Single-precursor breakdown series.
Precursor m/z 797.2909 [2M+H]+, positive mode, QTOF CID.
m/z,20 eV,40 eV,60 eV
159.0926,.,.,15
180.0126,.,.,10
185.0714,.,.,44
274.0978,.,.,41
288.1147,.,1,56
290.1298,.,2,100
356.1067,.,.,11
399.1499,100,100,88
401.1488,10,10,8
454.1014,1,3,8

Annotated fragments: 290.1298 C18H16N3O+, 274.0978 C17H12N3O+, 185.0714 C11H9N2O+, 159.0926 C10H11N2+
Which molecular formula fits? C20H22N4O3S
SMILES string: Cc1ccc(S(=O)(=O)N(C)C)cc1NC(=O)c1cnn(-c2ccccc2C)c1
